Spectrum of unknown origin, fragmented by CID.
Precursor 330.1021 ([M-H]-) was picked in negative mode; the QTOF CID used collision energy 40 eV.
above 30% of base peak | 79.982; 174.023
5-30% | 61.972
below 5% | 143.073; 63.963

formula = C14H21NO6S
smiles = Cc1cc(S(=O)(=O)NCC(C(=O)O)C2CCOCC2)c(C)o1
